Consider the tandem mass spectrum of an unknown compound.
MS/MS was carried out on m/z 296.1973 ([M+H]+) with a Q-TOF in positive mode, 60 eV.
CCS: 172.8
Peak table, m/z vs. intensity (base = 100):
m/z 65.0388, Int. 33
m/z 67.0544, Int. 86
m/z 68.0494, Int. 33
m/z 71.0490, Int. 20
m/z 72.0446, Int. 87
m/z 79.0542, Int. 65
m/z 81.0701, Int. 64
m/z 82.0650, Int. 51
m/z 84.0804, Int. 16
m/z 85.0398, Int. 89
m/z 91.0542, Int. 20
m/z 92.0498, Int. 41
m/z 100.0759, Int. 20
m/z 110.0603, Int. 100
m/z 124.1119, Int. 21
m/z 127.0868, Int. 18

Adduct [M+H]+ -> M = 296.1973 - 1.0073 = 295.1900 Da
formula_candidates=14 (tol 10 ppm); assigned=C15H25N3O3; error=+1.5 ppm; rdbe=5
Which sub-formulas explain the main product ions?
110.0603 C6H8NO+, loss of C9H18N2O2
85.0398 C3H5N2O+, loss of C12H21NO2
82.0650 C5H8N+, loss of C10H18N2O3
81.0701 C6H9+, loss of C9H17N3O3
79.0542 C6H7+, loss of C9H19N3O3
72.0446 C3H6NO+, loss of C12H20N2O2
67.0544 C5H7+, loss of C10H19N3O3
Observed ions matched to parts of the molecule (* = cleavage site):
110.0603 *c1c(CC)noc1C
85.0398 *CCNC(=O)N*
72.0446 *CCNC(*)=O
It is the C15H25N3O3 compound drawn as CCc1noc(C)c1NC(=O)NCCCC1CCCCO1.
